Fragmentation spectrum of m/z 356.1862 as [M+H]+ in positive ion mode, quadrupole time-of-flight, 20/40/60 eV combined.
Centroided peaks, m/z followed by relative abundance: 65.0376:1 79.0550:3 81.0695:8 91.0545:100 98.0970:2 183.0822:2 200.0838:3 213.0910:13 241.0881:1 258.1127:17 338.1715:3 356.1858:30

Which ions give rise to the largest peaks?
258.1127 C15H16NO3+, 213.0910 C14H13O2+, 91.0545 C7H7+, 81.0695 C6H9+
Any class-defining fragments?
91.0545 = benzyl/tropylium
Formula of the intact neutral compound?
C21H25NO4
Rings/DBs:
10
Which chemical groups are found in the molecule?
amide, alcohol, benzene ring
SMILES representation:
O=C(COc1ccc(OCc2ccccc2)cc1)NC1CCC(O)CC1
